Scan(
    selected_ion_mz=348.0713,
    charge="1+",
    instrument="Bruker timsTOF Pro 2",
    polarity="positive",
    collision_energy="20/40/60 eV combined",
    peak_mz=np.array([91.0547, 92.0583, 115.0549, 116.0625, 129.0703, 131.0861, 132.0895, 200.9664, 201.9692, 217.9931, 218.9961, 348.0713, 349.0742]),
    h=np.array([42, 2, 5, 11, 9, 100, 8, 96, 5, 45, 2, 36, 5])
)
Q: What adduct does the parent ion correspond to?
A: [M+H]+
Q: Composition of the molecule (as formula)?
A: C16H18BrN3O
Q: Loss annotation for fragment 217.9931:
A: C10H10
Q: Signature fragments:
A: 91.0547 = benzyl/tropylium
Q: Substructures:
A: amide, benzene ring, pyrazole, aryl bromide
Q: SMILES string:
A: CCc1n[nH]c(C(=O)NC2CCc3ccccc3C2)c1Br
